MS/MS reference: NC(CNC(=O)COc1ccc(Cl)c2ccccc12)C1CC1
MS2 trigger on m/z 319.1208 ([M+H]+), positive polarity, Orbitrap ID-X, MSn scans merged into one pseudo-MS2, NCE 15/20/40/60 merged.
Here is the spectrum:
-----
67.054, int 31.7 = C5H7+
82.065, int 10.3 = C5H8N+
84.044, int 8.1 = C4H6NO+
84.081, int 33.6 = C5H10N+
124.076, int 7.4 = C7H10NO+
125.083, int 32.9 = C7H11NO+
128.062, int 19.1 = C10H8+
155.049, int 6.8 = C11H7O+
156.057, int 26.9
163.031, int 9.4 = C10H8Cl+
191.026, int 34.3 = C11H8ClO+
302.094, int 100.0 = C17H17ClNO2+
319.121, int 12.4 = C17H20ClN2O2+
-----
